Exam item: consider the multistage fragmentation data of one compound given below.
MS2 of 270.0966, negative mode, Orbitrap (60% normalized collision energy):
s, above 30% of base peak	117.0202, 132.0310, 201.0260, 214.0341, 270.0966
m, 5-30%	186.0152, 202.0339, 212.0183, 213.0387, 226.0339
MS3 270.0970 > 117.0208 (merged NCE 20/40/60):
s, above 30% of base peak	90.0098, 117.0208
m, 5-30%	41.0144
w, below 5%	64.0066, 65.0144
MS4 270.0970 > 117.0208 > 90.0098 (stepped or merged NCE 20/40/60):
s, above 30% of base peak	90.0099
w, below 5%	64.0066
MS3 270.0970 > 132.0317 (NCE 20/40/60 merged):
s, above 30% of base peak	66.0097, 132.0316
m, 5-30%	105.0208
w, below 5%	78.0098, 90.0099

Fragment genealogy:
C11H11F3N5- -(C6H10F3N)-> C5HN4- -(CHN)-> C4N3-
C11H11F3N5- -(C6H9F3)-> C5H2N5-
1. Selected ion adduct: [M-H]-
2. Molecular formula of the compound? C11H12F3N5
3. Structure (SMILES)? FC(F)(F)c1nc(N2CCCCC2)c2[nH]cnc2n1
4. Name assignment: 6-(piperidin-1-yl)-2-(trifluoromethyl)-9H-purine
